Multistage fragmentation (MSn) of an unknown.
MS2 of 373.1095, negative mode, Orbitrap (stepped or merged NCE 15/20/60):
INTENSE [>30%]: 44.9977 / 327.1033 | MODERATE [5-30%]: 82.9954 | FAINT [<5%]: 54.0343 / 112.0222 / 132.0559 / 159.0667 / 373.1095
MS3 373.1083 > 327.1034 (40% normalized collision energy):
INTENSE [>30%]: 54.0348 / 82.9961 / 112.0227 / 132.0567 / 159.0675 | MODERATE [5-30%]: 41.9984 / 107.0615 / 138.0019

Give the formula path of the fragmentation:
C16H17N6O3S- -(CH2O2)-> C15H15N6OS-
adduct	[M+HCOO]-
formula	C15H16N6OS
smiles	Cn1nc(-c2cnccn2)cc1CNC(=O)NCc1cccs1
